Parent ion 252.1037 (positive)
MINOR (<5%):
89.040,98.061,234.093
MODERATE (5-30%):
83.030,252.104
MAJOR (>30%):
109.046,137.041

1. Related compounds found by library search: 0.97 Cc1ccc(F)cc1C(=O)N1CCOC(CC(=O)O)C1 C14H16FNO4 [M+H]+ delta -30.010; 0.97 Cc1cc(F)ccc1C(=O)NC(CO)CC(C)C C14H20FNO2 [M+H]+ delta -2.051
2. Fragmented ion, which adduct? [M+H]+
3. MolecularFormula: C13H14FNO3
4. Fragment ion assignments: 137.041 C8H6FO+; 109.046 C7H6F+
5. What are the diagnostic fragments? 109.046 = fluorobenzyl
6. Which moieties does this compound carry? carboxylic acid, amide, benzene ring, pyrrolidine, aryl fluoride
7. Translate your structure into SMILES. Cc1ccc(C(=O)N2CCC(C(=O)O)C2)cc1F
8. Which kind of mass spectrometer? Bruker timsTOF Pro 2
9. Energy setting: stepped 20/40/60 eV
10. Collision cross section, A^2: 154.7
